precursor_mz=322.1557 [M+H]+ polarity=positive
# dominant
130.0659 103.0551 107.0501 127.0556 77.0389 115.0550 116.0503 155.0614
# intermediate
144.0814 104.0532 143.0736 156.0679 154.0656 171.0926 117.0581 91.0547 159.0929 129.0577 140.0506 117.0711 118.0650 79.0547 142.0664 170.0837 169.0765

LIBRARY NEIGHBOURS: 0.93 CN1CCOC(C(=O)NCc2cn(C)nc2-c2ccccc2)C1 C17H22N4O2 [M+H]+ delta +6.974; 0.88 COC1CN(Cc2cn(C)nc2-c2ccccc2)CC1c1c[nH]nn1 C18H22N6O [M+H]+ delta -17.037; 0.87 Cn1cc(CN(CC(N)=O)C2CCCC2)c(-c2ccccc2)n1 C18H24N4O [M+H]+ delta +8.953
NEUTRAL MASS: 321.1477
FORMULA: C19H19N3O2
DIAGNOSTIC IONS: 91.0547 = benzyl/tropylium; 77.0389 = phenyl
SMILES: Cn1cc(CNC(=O)Cc2cccc(O)c2)c(-c2ccccc2)n1
INSTRUMENT: Bruker timsTOF Pro 2
COLLISION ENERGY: 60 eV
CCS: 175.2
